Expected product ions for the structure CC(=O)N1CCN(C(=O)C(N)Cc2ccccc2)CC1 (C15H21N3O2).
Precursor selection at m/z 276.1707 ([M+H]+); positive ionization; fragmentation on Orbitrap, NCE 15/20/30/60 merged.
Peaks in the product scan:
strong (>30%): 103.0539 120.0804 129.1019 276.1709
medium (5-30%): 87.0914 93.0696
weak (<5%): 86.0597 91.0540 95.0489 131.0489
